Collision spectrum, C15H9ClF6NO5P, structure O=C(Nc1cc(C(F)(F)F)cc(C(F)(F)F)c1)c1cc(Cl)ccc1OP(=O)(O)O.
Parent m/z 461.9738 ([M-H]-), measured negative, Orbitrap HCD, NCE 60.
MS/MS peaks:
m/z & интенсивность & отнесение \\
78.9588 & 100 & O3P- \\
228.0246 & 9 & C8H4F6N- \\
382.0056 & 3 & C14H7F6NO3P- \\
